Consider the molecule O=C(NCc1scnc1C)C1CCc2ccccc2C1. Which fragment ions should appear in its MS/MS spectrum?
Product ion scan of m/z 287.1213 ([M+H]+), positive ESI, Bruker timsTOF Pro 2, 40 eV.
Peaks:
mz_array = [85.0113, 91.0550, 95.0609, 100.0221, 102.0379, 112.0220, 116.0625, 129.0485, 129.0703, 131.0860, 287.1227]
intensity_array = [58, 185, 57, 161, 44, 442, 42, 22, 57, 1000, 37]
ion = ["", "C7H7+", "", "C4H6NS+", "", "C5H6NS+", "C9H8+", "C5H9N2S+", "C10H9+", "C10H11+", "C16H19N2OS+"]
CCS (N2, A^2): 165.9
